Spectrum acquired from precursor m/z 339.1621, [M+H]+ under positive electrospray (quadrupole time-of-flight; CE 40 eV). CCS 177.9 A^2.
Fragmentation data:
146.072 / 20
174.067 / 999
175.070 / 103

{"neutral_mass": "338.1543", "precursor_ion": "C19H20FN4O+", "fragments": "174.067 C9H8N3O+", "formula": "C19H19FN4O", "rdbe": "12", "groups": "amide, benzene ring, pyrrolidine, pyrazole, pyrimidine, aryl fluoride", "smiles": "Cc1cc(C)n2ncc(C(=O)N3CCCC3c3ccc(F)cc3)c2n1"}
